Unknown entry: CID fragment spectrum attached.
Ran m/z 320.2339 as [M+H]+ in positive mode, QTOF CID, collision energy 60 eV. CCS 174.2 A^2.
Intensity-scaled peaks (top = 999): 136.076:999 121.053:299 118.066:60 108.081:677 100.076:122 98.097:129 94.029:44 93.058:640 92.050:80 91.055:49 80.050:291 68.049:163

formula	C18H29N3O2
smiles	CC(C)c1[nH]ccc1C(=O)N1CCCC(CN2CCOCC2)C1
